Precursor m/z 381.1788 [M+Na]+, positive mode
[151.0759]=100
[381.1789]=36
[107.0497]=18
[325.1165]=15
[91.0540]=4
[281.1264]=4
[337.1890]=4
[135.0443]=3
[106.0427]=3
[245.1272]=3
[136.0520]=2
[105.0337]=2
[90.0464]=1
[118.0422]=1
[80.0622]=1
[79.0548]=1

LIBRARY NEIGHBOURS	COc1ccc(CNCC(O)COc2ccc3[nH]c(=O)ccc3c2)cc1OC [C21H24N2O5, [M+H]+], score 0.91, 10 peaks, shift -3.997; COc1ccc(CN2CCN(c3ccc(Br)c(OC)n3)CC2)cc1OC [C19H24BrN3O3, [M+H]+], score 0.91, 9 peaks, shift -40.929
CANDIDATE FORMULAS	C20H26N2O4 (+0.9 ppm), C20H29ClF2O (+5.8 ppm), C16H30N4OS2 (+9.7 ppm); 53 CHNOPSFCl formulas within 10 ppm
FORMULA	C20H26N2O4
DIAGNOSTIC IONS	107.0497 = hydroxybenzyl; 91.0540 = benzyl/tropylium
SMILES	COc1ccc(COC(=O)c2cc(C3CC3)n(C(C)(C)C)n2)cc1OC
NAME	(3,4-dimethoxyphenyl)methyl 1-tert-butyl-5-cyclopropyl-1H-pyrazole-3-carboxylate
INSTRUMENT	Bruker timsTOF Pro 2
COLLISION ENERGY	stepped 20/40/60 eV
CCS	204.1
